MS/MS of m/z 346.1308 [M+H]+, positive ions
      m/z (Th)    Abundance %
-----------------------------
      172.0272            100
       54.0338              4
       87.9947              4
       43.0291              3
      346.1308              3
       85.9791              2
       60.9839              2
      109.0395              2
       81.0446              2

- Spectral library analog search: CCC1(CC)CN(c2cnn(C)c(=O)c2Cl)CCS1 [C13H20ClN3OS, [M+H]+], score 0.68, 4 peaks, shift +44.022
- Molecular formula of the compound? C18H20ClN3O2
- Determine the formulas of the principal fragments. 172.0272 C6H7ClN3O+, 54.0338 C3H4N+
- Report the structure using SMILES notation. CCOc1ccc(C2=CCN(c3cnn(C)c(=O)c3Cl)CC2)cc1
- Instrument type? Orbitrap ID-X, MSn scans merged into one pseudo-MS2
- Energy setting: merged NCE 20/30/40/60
